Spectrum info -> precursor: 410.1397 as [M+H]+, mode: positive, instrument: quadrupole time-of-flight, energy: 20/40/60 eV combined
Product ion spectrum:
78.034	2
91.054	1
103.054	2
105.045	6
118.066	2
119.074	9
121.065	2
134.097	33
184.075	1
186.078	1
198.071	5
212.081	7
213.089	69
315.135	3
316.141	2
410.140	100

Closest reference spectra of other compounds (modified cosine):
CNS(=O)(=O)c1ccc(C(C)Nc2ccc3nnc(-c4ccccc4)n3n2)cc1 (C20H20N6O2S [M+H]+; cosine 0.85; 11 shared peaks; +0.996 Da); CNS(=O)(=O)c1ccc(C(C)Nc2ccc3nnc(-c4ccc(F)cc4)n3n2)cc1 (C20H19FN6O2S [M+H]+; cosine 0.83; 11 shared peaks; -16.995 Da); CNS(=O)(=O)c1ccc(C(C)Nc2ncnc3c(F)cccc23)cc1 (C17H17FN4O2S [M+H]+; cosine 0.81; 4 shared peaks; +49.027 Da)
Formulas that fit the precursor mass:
C19H16F5N5 (-0.4 ppm), C19H19N7O2S (+0.8 ppm), C12H23ClF3N5O5 (-3.8 ppm), C21H25F2NOS2 (-5.2 ppm), C15H21F2N3O8 (+6.7 ppm); 163 CHNOPSFCl formulas within 10 ppm
Deduce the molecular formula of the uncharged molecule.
C19H19N7O2S
SMILES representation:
CNS(=O)(=O)c1ccc(C(C)Nc2ccc3nnc(-c4ccccn4)n3n2)cc1
